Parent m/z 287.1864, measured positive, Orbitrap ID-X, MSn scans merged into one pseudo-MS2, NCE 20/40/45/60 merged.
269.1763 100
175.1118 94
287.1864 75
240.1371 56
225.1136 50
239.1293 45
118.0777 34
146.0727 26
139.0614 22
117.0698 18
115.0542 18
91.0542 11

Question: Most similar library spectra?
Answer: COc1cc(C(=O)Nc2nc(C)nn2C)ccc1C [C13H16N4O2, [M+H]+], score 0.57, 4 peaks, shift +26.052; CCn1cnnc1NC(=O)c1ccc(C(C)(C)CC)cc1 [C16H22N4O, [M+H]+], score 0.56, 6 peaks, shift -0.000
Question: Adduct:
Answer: [M+H]+
Question: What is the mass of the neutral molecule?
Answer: 286.1794
Question: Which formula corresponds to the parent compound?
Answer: C16H22N4O
Question: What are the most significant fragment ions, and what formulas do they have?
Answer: 269.1763 C16H21N4+; 239.1293 C14H15N4+; 225.1136 C13H13N4+; 175.1118 C12H15O+; 118.0777 C9H10+
Question: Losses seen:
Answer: H2O (water) to 269.1763
Question: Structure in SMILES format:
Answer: CCC(C)(C)c1ccc(C(=O)Nc2nc(C)n(C)n2)cc1
